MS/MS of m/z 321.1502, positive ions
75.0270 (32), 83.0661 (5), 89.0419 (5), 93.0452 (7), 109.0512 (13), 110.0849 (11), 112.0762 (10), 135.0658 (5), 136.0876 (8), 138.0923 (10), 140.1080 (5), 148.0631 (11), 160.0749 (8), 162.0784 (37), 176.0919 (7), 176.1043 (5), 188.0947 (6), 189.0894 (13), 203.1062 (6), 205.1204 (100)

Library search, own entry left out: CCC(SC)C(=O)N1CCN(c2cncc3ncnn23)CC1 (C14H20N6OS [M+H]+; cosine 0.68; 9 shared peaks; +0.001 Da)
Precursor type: [M+H]+
Formula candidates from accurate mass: C19H17FN4 (-2.5 ppm), C14H20N6OS (+3.1 ppm), C16H26F2S2 (-4.6 ppm), C19H22F2S (+5.9 ppm); 41 CHNOPSFCl formulas within 10 ppm
Deduce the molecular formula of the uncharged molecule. C14H20N6OS
Fragmentation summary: 205.1204 C9H13N6+; 162.0784 C7H8N5+; 75.0270 C3H7S+
Assigned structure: CSC(C)CC(=O)N1CCN(c2cncc3ncnn23)CC1
MS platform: Bruker timsTOF Pro 2
Which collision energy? 40 eV
CCS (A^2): 171.5
